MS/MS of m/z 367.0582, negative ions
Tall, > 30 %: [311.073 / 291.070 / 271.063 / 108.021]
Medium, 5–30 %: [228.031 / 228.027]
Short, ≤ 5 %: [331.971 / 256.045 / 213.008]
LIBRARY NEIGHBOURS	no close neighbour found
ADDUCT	[M+Cl]-
CANDIDATE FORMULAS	C15H18F2O4S (-1.8 ppm), C10H13FN6O6 (+2.2 ppm), C16H19F3S2 (+2.3 ppm), C13H12F4N4O2 (-2.5 ppm); 89 CHNOPSFCl formulas within 10 ppm
FORMULA	C13H12F4N4O2
NAME	3-(1H-pyrazol-3-yl)-1-[(1R)-2,2,2-trifluoro-1-(3-fluoro-4-methoxyphenyl)ethyl]urea
SMILES	O(C)c1ccc(C(NC(=O)Nc2cc[nH]n2)C(F)(F)F)cc1F
INSTRUMENT	Bruker timsTOF Pro 2
COLLISION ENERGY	20/40/60 eV combined
CCS	178.0
